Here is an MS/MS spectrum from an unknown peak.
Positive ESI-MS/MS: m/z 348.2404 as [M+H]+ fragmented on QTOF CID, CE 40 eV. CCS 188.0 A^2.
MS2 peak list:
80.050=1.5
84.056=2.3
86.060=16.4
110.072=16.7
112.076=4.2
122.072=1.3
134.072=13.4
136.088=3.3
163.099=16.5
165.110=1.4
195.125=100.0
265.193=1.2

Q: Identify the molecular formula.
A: C18H29N5O2
Q: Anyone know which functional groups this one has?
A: amide, methoxy, tertiary amine, pyrrolidine
Q: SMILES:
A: COC1CC(c2nc(C)n[nH]2)N(CC(=O)N(C2CCCC2)C2CC2)C1
